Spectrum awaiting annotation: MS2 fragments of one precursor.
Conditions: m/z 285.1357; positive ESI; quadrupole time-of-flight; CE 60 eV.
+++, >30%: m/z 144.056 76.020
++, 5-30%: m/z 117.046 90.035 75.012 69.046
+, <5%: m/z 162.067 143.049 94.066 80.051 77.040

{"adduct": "[M+H]+", "formula": "C15H16N4O2", "smiles": "C12(CC1)CN(C(=O)c1cc(-n3cccn3)ccn1)CC2O"}
